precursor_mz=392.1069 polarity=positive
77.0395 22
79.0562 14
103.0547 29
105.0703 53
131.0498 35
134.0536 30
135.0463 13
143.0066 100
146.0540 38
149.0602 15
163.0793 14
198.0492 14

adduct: [M+H]+
candidate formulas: C16H20F2NO6P (0.0 ppm), C20H19ClFNO4 (+2.5 ppm), C10H20Cl2F5N5O (+8.0 ppm); 155 CHNOPSFCl formulas within 10 ppm
formula: C20H19ClFNO4
fragments: 198.0492 C10H10ClFN+; 163.0793 C10H10FN+; 149.0602 C9H9O2+; 146.0540 C10H7F+; 143.0066 C7H5ClF+; 134.0536 C9H7F+; 105.0703 C8H9+; 103.0547 C8H7+
rdbe: 11
smiles: O=C(CCc1ccc(C(=O)O)cc1)NC1CCOC1c1ccc(Cl)c(F)c1
instrument: Bruker timsTOF Pro 2
collision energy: 60 eV
